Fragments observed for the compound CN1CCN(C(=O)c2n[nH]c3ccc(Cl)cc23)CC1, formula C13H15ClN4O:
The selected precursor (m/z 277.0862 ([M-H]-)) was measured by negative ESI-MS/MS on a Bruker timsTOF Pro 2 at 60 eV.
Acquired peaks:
above 30% of base peak:
121.9928 149.9874 151.0061
5-30%:
115.0297 148.9908 206.0117
below 5%:
176.0034
Ion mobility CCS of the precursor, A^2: 164.9
